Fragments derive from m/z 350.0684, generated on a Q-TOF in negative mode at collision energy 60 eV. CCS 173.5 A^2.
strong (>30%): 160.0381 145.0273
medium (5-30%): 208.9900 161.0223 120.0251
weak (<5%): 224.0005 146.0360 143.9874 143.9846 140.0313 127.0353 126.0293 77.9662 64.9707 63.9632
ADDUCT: [M-H]-
NEUTRAL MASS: 351.0752
FORMULA: C14H16F3NO4S
PRECURSOR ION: C14H15F3NO4S-
FRAGMENTS: 224.0005 C7H5F3NO2S-, 208.9900 C7H4F3O2S-, 145.0273 C7H4F3-, 64.9707 HO2S-, 63.9632 O2S-
SMILES: O=C(O)CCC1CCCN1S(=O)(=O)c1cccc(C(F)(F)F)c1
NAME: 3-{1-[3-(trifluoromethyl)benzenesulfonyl]pyrrolidin-2-yl}propanoic acid
